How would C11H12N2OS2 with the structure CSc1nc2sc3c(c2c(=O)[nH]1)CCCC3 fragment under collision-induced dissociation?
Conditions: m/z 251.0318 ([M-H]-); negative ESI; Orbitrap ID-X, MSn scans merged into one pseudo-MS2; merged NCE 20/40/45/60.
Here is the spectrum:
**HIGH (>30%)** 251.0313
**MID (5-30%)** 205.0435, 41.9982, 222.9999, 177.0124, 57.9753
**LOW (<5%)** 88.0192
